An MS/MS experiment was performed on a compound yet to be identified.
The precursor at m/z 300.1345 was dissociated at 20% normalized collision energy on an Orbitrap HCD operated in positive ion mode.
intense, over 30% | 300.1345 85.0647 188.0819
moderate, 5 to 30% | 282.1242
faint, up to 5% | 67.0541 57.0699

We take [M+H]+, so the intact neutral weighs 300.1345 - 1.0073 = 299.1272 Da.
Against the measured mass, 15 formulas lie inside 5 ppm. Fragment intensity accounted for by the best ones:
C8H19ClFN7O2 -0.2 ppm, 100%
C16H17N3O3 +0.8 ppm, 100%
C9H23ClN5O2P -1.9 ppm, 100%
C8H21N5O5S +3.0 ppm, 100%
Coverage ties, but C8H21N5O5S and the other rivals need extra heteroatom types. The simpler C16H17N3O3 is right (+0.8 ppm; RDBE 10).
Breaking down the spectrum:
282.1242 C16H16N3O2+, loss of water (H2O)
188.0819 C10H10N3O+, loss of C6H8O2
85.0647 C5H9O+, loss of C11H9N3O2
Substructures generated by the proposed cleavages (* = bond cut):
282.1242 *CCCCC(*)C(=O)Nc1ncc(Oc2ccccc2)cn1
188.0819 *Nc1ncc(Oc2ccccc2)cn1
85.0647 *C1CCCCO1
Formula C16H17N3O3 - structure O=C(Nc1ncc(Oc2ccccc2)cn1)C1CCCCO1.
